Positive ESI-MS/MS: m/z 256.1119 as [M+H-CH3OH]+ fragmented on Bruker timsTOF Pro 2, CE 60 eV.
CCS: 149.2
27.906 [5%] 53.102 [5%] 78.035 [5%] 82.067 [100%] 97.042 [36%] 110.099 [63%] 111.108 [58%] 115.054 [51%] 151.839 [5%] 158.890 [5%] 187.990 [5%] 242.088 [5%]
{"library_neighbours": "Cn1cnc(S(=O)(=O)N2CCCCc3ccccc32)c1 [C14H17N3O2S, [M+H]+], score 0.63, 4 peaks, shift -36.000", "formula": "C12H21N3O3S", "fragments": "82.067 C5H8N+", "smiles": "COCC1CCCN(S(=O)(=O)c2ccnn2C)CC1"}
